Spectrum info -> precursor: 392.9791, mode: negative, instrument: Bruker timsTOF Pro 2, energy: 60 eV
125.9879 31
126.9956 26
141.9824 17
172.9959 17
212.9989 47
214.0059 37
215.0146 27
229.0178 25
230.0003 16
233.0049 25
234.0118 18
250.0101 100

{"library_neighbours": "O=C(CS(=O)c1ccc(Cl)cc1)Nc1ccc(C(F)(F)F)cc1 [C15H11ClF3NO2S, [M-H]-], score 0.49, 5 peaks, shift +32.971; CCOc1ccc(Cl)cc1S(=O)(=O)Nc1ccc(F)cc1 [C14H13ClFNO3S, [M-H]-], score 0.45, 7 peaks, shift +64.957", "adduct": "[M-H]-", "formula": "C13H12ClFN2O5S2", "fragments": "250.0101 C12H9ClNOS-, 126.9956 C6H4ClO-", "name": "3-chloro-N-(2-fluoro-4-sulfamoylphenyl)-4-methoxybenzene-1-sulfonamide", "smiles": "COc1ccc(S(=O)(=O)Nc2ccc(S(N)(=O)=O)cc2F)cc1Cl"}
